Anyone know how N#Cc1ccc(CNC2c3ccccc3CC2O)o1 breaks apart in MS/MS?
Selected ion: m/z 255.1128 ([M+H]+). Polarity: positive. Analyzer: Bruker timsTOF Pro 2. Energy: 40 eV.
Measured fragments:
Minor, below 5%: 78.0353 | Intermediate, 5-30%: 115.0550; 79.0547; 103.0549; 91.0547; 106.0302; 77.0389 | Dominant, above 30% of base peak: 133.0656; 105.0708
Ion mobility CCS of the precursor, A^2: 162.1
